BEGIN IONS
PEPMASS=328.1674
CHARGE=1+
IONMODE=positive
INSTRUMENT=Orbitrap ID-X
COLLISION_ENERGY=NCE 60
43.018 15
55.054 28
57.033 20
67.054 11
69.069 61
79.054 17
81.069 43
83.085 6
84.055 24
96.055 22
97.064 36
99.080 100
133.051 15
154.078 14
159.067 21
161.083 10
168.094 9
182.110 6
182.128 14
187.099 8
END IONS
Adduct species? [M+H]+. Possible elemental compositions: C10H26ClN7OS (-2.1 ppm), C12H27Cl2N5O (+2.6 ppm), C15H25N3O3S (-4.7 ppm); 18 CHNOPSFCl formulas within 5 ppm. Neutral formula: C15H25N3O3S. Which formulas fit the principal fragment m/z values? 99.080 C6H11O+; 97.064 C6H9O+; 81.069 C6H9+; 69.069 C5H9+; 55.054 C4H7+. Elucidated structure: O=S(=O)(Nc1cnn(CC2CCOCC2)c1)C1CCCCC1.
